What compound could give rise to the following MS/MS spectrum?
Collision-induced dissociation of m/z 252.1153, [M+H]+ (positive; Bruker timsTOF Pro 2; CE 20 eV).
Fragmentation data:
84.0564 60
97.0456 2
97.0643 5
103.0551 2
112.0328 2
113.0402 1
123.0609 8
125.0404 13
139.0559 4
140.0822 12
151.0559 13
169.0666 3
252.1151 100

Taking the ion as [M+H]+, the neutral mass is 252.1153 - 1.0073 = 251.1080 Da.
11 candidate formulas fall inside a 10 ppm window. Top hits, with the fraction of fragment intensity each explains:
C12H14FN3O2 +4.1 ppm, 100%
C12H17N3OS -4.8 ppm, 92%
C7H15ClFN7 +7.5 ppm, 94%
C15H13N3O +8.6 ppm, 91%
The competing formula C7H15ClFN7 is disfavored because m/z 123.0609, explained by C12H14FN3O2 as C8H8F+, is not a subformula ion of it.
Chosen: C12H14FN3O2. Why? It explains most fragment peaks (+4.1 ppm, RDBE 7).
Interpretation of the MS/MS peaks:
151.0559 C9H8FO+, loss of C3H7N3O
140.0822 C6H10N3O+, loss of C6H5FO
125.0404 C7H6FO+, loss of C5H9N3O
123.0609 C8H8F+, loss of C4H7N3O2
84.0564 C3H6N3+, loss of C9H9FO2
Explained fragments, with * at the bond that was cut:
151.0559 *CC(*)COc1ccc(F)cc1
140.0822 *CC(O)Cn1cc(C)nn1
125.0404 *COc1ccc(F)cc1
84.0564 *n1cc(C)nn1
Our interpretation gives 1-(4-fluorophenoxy)-3-(4-methyl-1H-1,2,3-triazol-1-yl)propan-2-ol (C12H14FN3O2): Cc1cn(CC(O)COc2ccc(F)cc2)nn1
